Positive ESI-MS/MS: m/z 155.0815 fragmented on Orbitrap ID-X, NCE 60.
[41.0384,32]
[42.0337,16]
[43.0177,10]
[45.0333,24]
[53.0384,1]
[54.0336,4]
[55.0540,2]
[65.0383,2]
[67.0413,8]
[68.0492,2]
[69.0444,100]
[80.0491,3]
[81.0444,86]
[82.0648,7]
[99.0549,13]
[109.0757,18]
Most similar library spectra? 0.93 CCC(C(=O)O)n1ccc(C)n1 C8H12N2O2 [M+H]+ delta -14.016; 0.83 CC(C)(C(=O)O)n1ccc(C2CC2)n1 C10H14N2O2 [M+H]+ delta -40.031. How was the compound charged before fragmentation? [M+H]+. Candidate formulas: C7H10N2O2 (0.0 ppm). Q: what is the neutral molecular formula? C7H10N2O2. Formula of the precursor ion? C7H11N2O2+. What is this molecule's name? 2-(1H-pyrazol-1-yl)butanoic acid. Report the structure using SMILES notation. n1(C(CC)C(=O)O)cccn1.
